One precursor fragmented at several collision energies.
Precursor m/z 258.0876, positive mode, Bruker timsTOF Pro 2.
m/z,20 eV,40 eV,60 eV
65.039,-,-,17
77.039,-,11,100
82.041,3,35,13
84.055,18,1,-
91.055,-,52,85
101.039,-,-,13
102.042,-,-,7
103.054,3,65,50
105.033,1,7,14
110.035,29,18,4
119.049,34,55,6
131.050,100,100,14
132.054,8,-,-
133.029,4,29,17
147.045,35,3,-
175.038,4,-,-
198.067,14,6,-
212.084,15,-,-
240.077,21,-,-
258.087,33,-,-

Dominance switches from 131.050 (C9H7O+) to 77.039 (C6H5+) across the collision energy range.
- In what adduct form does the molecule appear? [M+H]+
- Top-ranked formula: C13H11N3O3
- Give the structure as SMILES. O=C1OC(C(=O)Nc2cn[nH]c2)Cc2ccccc21
